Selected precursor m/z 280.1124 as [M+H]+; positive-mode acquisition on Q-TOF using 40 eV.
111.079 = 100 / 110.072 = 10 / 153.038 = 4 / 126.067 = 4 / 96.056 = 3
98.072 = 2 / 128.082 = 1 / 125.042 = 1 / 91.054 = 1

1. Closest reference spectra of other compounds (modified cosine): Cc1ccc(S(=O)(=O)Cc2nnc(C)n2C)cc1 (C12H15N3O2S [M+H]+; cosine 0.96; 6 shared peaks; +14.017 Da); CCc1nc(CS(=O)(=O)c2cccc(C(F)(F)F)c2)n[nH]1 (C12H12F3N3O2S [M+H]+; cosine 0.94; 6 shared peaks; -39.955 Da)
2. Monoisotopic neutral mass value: 279.1041
3. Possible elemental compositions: C10H15F6NO (-2.4 ppm), C7H16F3N3O5 (+3.3 ppm), C13H17N3O2S (+3.5 ppm); 25 CHNOPSFCl formulas within 10 ppm
4. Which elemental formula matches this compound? C13H17N3O2S
5. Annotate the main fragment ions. 153.038 C8H9OS+; 110.072 C5H8N3+; 96.056 C4H6N3+
6. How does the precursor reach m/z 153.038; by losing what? C5H9N3O
7. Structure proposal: Cc1ccc(S(=O)(=O)Cc2nnc(C)n2C)cc1C
